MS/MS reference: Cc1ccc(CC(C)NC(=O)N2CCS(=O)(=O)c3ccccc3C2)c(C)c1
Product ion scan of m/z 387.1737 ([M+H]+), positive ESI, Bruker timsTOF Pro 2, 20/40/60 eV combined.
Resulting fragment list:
91.0546: 3.2 C7H7+
119.0861: 10.2 C9H11+
147.1175: 3.5 C11H15+
169.0326: 6.3 C8H9O2S+
190.1233: 3.6 C12H16NO+
198.0598: 100.0 C9H12NO2S+
CCS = 183.2
